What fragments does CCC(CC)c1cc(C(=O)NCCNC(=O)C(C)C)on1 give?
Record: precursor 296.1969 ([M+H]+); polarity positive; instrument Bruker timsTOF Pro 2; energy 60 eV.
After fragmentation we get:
mzs = [68.013,69.045,72.044,84.044,93.046,108.045,109.052,110.095,111.056,114.092,138.091,139.051]
intensities = [95,8,100,8,7,13,9,8,8,56,23,31]
label = ["C3H2NO+","C3H5N2+","C3H6NO+","C4H6NO+","C5H5N2+","C6H6NO+","C6H7NO+","C7H12N+","C5H7N2O+","C6H12NO+","C8H12NO+","C6H7N2O2+"]
